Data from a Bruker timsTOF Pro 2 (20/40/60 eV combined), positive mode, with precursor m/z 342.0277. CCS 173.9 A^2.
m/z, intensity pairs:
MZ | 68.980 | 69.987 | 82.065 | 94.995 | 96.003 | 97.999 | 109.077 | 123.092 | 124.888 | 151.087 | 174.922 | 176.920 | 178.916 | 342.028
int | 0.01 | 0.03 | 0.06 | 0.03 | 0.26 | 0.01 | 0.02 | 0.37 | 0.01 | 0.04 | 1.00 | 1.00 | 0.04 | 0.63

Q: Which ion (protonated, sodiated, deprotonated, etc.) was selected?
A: [M+H]+
Q: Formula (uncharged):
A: C13H16BrN3OS
Q: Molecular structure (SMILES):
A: Cc1nn(C)c(C)c1CC(=O)NCc1cc(Br)cs1
